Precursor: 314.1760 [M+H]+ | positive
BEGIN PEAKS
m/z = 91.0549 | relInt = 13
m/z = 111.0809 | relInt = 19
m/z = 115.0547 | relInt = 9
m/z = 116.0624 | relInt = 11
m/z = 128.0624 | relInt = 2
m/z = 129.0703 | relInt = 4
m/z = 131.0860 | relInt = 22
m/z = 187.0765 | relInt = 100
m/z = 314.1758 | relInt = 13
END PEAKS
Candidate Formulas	C14H26F3NOS (0.0 ppm), C9H24FN7O2S (-2.9 ppm), C19H23NO3 (+3.0 ppm), C11H28ClN5OS (-5.1 ppm); 26 CHNOPSFCl formulas within 10 ppm
Formula	C19H23NO3
Precursor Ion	C19H24NO3+
Smiles	Cc1ccc(C)c2c(C)c(C(=O)NC3(C4CCOC4)CC3)oc12
Instrument	Bruker timsTOF Pro 2
Collision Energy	stepped 20/40/60 eV
Ccs	177.1
